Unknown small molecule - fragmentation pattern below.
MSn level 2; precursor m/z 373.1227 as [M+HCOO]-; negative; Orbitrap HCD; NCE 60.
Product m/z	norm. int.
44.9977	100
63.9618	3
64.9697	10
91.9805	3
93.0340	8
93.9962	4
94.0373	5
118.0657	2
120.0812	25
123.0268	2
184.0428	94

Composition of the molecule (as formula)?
C18H20N2O2S
Which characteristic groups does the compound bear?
sulfonamide, benzene ring, indole
Proper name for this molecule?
N-[2-(1H-indol-3-yl)ethyl]-N,4-dimethylbenzenesulfonamide
Elucidated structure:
Cc1ccc(S(=O)(=O)N(C)CCc2c[nH]c3ccccc23)cc1
